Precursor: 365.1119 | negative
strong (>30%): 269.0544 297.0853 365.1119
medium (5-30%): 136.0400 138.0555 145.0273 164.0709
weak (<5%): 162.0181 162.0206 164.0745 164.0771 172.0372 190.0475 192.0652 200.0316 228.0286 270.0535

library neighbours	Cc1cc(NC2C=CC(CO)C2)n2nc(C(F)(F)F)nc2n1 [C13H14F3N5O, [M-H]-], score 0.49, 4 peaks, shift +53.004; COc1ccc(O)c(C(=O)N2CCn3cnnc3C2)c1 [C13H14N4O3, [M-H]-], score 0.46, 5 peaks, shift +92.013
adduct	[M-H]-
neutral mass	366.1191
formula	C18H17F3N2O3
precursor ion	C18H16F3N2O3-
fragments	297.0853 C14H12F3N2O2-; 269.0544 C12H8F3N2O2-; 164.0709 C9H10NO2-; 145.0273 C7H4F3-; 138.0555 C7H8NO2-; 136.0400 C7H6NO2-
groups	amide, benzene ring, pyrrolidine, furan, trifluoromethyl
smiles	O=C(NCc1cccc(C(F)(F)F)c1)C1CCCN1C(=O)c1ccco1
instrument	Bruker timsTOF Pro 2
collision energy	20/40/60 eV combined
ccs	182.6
